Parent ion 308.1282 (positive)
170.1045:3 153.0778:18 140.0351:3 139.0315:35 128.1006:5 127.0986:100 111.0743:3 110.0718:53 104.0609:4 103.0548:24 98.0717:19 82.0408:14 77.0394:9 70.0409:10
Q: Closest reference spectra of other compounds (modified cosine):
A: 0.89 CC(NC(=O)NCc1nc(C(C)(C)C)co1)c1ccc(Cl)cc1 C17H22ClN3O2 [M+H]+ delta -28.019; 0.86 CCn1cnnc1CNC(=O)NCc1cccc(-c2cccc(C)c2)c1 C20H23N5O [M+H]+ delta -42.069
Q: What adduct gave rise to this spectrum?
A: [M+H]+
Q: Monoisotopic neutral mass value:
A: 307.1200
Q: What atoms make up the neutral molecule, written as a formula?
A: C14H18ClN5O
Q: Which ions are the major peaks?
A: 139.0315 C8H8Cl+; 127.0986 C5H11N4+; 110.0718 C5H8N3+
Q: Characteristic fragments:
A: 77.0394 = phenyl
Q: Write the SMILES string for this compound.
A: CCn1ncnc1CNC(=O)NC(C)c1ccc(Cl)cc1
Q: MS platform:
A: Bruker timsTOF Pro 2
Q: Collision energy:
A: stepped 20/40/60 eV
Q: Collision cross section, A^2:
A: 171.5
